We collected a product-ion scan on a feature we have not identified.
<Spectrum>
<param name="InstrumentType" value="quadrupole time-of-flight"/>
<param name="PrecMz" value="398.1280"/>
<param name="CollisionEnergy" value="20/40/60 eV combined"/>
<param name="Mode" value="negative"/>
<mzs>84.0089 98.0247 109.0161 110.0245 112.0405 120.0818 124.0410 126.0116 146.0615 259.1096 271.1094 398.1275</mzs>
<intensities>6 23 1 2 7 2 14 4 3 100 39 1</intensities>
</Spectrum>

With [M-H]- as the ion type, we get M = 398.1280 + 1.0073 = 399.1353.
Mass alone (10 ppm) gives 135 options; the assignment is C21H22ClN3O3, error +0.8 ppm, RDBE 12.
Fragment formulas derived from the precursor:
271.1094 C15H15N2O3-, loss of C6H6ClN
259.1096 C14H15N2O3-, loss of C7H6ClN
126.0116 C6H5ClN-, loss of C15H16N2O3
124.0410 C6H6NO2-, loss of C15H15ClN2O
112.0405 C5H6NO2-, loss of C16H15ClN2O
98.0247 C4H4NO2-, loss of C17H17ClN2O
84.0089 C3H2NO2-, loss of C18H19ClN2O
Fragment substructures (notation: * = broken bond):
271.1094 *CC(CC(*)=O)C(=O)NCC(=O)Nc1c(C)cccc1C
259.1096 *C(=O)CC(*)C(=O)NCC(=O)Nc1c(C)cccc1C
126.0116 *N(*)c1ccc(Cl)cc1
112.0405 *C(=O)C1CC(=O)N(*)C1
Verdict: 2-{[1-(4-chlorophenyl)-5-oxopyrrolidin-3-yl]formamido}-N-(2,6-dimethylphenyl)acetamide, formula C21H22ClN3O3, SMILES Cc1cccc(C)c1NC(=O)CNC(=O)C1CC(=O)N(c2ccc(Cl)cc2)C1.
